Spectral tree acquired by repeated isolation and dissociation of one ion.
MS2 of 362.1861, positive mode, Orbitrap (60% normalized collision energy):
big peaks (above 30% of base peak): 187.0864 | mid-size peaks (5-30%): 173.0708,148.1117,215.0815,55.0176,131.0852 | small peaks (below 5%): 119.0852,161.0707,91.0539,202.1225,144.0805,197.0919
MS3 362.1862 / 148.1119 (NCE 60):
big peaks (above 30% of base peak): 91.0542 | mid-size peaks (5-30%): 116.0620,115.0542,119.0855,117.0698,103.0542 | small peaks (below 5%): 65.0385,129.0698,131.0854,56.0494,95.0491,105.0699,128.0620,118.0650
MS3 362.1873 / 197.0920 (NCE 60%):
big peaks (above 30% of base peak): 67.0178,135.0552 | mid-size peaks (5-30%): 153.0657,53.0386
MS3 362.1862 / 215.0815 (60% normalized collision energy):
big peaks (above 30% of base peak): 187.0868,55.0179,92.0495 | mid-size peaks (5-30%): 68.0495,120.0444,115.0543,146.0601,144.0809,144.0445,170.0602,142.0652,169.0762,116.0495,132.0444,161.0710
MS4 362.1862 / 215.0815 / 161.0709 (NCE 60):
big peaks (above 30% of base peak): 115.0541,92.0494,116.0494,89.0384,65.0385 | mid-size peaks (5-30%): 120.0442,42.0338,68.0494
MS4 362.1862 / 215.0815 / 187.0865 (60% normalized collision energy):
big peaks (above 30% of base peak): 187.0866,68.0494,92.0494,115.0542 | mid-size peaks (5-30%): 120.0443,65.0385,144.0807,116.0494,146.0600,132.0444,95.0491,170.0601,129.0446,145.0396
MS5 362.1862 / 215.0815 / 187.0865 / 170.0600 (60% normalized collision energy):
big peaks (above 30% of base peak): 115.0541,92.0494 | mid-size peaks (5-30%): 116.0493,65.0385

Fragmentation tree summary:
C22H24N3O2+, minus C12H10N2O2 gives C10H14N+
C22H24N3O2+, minus C10H13N gives C12H11N2O2+, minus C3H2O gives C9H9N2O+
C22H24N3O2+, minus C10H13N gives C12H11N2O2+, minus CO gives C11H11N2O+, minus H3N gives C11H8NO+
Precursor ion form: [M+H]+. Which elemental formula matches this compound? C22H23N3O2. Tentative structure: CC1CN(C(=O)CCCc2nc3ccccc3c(=O)[nH]2)Cc2ccccc21.
